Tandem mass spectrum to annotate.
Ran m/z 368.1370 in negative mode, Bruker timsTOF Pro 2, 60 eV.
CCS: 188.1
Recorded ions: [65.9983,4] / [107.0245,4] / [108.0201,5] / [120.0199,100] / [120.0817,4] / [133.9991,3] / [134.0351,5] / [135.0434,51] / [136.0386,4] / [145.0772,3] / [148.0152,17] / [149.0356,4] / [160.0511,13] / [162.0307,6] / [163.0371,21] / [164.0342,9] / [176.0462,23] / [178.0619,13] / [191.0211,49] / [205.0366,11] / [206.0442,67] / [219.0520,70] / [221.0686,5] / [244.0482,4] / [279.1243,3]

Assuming [M-H]-, subtracting the adduct gives 368.1370 + 1.0073 = 369.1443 Da for the neutral.
Entry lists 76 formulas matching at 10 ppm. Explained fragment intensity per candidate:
C15H20FN5O5 -1.5 ppm, 100%
C18H19N5O4 +1.6 ppm, 100%
C16H24N3O5P -2.9 ppm, 100%
C17H24ClN3O4 -3.4 ppm, 100%
Rather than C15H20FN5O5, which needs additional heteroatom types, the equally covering C18H19N5O4 is selected (+1.6 ppm, RDBE 12).
Reading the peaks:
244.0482 C10H6N5O3-, loss of C8H12O
221.0686 C9H9N4O3-, loss of C9H9NO
219.0520 C9H7N4O3-, loss of C9H11NO
205.0366 C8H5N4O3-, loss of C10H13NO
191.0211 C7H3N4O3-, loss of C11H15NO
176.0462 C8H6N3O2-, loss of C10H12N2O2
162.0307 C7H4N3O2-, loss of C11H14N2O2
120.0817 C8H10N-, loss of C10H8N4O4
Candidate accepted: Cc1cccc(C)c1NC(=O)CCc1nc2c(=O)[nH]c(=O)n(C)c2nc1O, C18H19N5O4.
Exact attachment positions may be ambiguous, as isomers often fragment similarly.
